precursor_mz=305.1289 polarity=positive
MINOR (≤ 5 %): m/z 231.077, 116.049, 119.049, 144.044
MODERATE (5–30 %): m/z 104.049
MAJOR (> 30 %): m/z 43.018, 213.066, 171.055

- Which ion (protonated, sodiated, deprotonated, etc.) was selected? [M+H]+
- Neutral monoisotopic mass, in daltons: 304.1212
- Composition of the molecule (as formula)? C19H16N2O2
- Which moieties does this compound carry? ketone; benzene ring; pyrazole
- Report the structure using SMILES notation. CC(=O)c1nn(-c2ccccc2)cc1C(=O)c1ccc(C)cc1
- MS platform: Orbitrap ID-X
- Which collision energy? NCE 60
